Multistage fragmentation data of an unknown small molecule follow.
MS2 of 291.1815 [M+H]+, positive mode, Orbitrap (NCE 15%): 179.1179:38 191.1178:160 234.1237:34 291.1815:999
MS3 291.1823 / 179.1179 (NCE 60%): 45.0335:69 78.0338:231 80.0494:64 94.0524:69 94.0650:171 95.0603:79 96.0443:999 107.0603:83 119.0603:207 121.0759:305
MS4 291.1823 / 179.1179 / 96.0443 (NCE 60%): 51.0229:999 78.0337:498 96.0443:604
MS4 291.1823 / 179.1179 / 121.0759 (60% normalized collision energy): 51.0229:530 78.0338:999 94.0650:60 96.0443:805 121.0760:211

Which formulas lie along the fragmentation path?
C15H23N4O2+, minus C5H8N2O gives C10H15N2O+, minus C5H9N gives C5H6NO+
C15H23N4O2+, minus C5H8N2O gives C10H15N2O+, minus C3H6O gives C7H9N2+
1. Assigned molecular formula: C15H22N4O2
2. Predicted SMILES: CC1CN(c2ccc(CNC(=O)NC3CC3)cn2)CCO1
